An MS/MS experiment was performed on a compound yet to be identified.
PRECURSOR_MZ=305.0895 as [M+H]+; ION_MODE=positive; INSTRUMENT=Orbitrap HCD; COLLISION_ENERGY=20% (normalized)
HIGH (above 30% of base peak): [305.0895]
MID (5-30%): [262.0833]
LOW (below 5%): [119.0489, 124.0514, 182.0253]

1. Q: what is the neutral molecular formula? C16H11F3N2O
2. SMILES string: Cc1ccc(-c2nnc(-c3ccc(C(F)(F)F)cc3)o2)cc1
